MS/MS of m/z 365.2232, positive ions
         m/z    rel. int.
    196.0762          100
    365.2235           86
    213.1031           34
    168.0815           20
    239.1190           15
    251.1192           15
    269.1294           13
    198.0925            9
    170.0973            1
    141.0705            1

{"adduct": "[M+H]+", "candidate_formulas": "C10H27F3N8O3 (+0.3 ppm), C20H29FN2O3 (-0.8 ppm), C23H28N2O2 (+2.3 ppm), C18H28F4N2O (+5.9 ppm); 33 CHNOPSFCl formulas within 10 ppm", "formula": "C23H28N2O2", "smiles": "Cc1nc(-c2ccccc2)ccc1C(=O)NC1CCOC2(CCCCC2)C1", "instrument": "Bruker timsTOF Pro 2", "collision_energy": "40 eV", "ccs": "203.9"}
